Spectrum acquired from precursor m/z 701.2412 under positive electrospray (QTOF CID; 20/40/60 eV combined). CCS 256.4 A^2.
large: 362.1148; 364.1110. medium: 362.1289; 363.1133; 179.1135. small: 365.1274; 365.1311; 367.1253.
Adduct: [2M+Na]+
Formula: C15H19ClFN5O
Smiles: [nH]1cc(Cl)cc1C(=O)NCC1CC(F)CN1Cc1ccnn1C
